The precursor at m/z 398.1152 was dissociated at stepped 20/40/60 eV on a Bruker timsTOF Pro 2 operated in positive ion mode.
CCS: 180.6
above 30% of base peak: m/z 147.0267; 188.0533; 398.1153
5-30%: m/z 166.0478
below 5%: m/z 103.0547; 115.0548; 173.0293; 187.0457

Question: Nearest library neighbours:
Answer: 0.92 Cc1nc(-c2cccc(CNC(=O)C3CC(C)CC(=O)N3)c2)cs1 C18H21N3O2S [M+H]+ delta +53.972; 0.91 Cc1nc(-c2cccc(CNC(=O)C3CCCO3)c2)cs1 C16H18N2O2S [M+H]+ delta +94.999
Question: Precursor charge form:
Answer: [M+H]+
Question: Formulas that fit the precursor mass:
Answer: C18H18F3N3O2S (+1.9 ppm), C16H25Cl2NO6 (+5.1 ppm), C19H24ClNO4S (-8.9 ppm); 168 CHNOPSFCl formulas within 10 ppm
Question: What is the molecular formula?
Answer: C18H18F3N3O2S
Question: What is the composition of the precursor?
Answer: C18H19F3N3O2S+
Question: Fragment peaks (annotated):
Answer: 188.0533 C11H10NS+; 166.0478 C6H7F3NO+
Question: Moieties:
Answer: amide, benzene ring, pyrrolidine, thiazole, trifluoromethyl
Question: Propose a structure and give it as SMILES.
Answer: Cc1nc(-c2cccc(CNC(=O)C3CCCN3C(=O)C(F)(F)F)c2)cs1
